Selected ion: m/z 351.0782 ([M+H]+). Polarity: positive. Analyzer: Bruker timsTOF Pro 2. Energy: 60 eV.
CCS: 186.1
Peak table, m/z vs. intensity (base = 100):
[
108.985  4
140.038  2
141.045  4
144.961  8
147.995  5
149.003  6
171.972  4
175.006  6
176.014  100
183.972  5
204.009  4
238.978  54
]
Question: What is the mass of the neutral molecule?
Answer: 350.0701
Question: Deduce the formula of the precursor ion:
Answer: C16H17Cl2N4O+
Question: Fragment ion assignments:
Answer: 238.978 C10H5Cl2N2O+, 175.006 C9H4ClN2+, 144.961 C6H3Cl2+
Question: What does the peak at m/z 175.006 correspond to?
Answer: C9H4ClN2+
Question: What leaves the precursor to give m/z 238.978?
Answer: C6H12N2
Question: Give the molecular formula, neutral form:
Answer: C16H16Cl2N4O
Question: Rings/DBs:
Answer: 10
Question: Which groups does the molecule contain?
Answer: amide; secondary amine; benzene ring; piperazine; pyrrolidine; pyrazole; aryl chloride
Question: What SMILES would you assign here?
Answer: O=C(c1ccn(-c2ccc(Cl)cc2Cl)n1)N1CC2CCC(C1)N2
